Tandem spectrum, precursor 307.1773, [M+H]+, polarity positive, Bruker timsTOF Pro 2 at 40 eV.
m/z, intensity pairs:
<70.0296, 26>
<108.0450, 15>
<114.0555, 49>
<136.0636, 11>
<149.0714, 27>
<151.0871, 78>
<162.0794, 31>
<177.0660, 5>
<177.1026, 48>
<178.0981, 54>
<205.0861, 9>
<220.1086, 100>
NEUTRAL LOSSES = C4H9NO (morpholine) to 220.1086
FORMULA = C15H22N4O3
SMILES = COc1ccc(N2CCN(C(=O)N3CCOCC3)CC2)nc1
